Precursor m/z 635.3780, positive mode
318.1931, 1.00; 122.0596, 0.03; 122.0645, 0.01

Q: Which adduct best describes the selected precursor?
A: [2M+H]+
Q: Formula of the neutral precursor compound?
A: C16H23N5O2
Q: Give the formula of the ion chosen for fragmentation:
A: C32H47N10O4+
Q: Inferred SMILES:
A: CCc1nc(CN2CCN(C(=O)c3ccc(C)n3C)CC2)no1
Q: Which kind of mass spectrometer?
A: Bruker timsTOF Pro 2
Q: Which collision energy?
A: 20 eV
Q: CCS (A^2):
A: 260.5
